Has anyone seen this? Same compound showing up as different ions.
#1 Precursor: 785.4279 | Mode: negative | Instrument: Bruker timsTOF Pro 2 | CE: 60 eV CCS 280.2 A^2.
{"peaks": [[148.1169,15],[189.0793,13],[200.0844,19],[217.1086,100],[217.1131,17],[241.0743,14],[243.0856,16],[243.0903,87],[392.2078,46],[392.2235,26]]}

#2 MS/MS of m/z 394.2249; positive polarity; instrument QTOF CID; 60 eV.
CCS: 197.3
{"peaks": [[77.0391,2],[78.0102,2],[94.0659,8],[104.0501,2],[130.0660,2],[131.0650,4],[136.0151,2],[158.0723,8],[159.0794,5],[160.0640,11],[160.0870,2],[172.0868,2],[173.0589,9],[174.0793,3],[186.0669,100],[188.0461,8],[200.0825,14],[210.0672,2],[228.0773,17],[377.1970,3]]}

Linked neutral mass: 393.2176 from 785.4279 as [2M-H]-, 393.2176 from 394.2249 as [M+H]+
Q: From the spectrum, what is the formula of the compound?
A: C22H27N5O2
Q: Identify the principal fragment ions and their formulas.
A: from the [2M-H]- precursor, 392.2078 C22H26N5O2-; 243.0903 C12H11N4O2-; 241.0743 C12H9N4O2-; 217.1086 C11H13N4O-; 200.0844 C11H10N3O-
Q: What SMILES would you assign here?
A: c1ccc(CC)c(NC(=O)CCc2c(C)nc3c(C(N)=O)cnn3c2C)c1CC
Q: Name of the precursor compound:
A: 6-{2-[(2,6-diethylphenyl)carbamoyl]ethyl}-5,7-dimethylpyrazolo[1,5-a]pyrimidine-3-carboxamide
